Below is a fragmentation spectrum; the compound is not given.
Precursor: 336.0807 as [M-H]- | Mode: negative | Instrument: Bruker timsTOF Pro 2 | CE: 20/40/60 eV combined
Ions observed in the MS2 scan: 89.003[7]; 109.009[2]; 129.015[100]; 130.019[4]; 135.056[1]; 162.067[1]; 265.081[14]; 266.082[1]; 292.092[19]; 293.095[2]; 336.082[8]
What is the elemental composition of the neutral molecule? C15H13F2N3O4
Structure, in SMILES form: O=C(O)c1cc(C(=O)N2CCC(Oc3cc(F)cc(F)c3)C2)n[nH]1
Any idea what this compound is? 3-[3-(3,5-difluorophenoxy)pyrrolidine-1-carbonyl]-1H-pyrazole-5-carboxylic acid
